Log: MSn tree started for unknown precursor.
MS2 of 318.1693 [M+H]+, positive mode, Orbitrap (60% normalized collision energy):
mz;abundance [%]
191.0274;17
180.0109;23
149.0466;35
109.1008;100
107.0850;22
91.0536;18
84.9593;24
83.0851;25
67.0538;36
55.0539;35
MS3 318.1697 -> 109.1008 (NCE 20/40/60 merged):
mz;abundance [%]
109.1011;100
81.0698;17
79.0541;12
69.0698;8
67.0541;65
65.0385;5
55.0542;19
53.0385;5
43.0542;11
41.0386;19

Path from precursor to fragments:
C18H24NO4+ -(C10H11NO4)-> C8H13+
1. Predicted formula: C18H23NO4
2. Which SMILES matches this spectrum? COc1ccc(C)cc1NC(=O)C12CCC(C)(C(=O)O1)C2(C)C
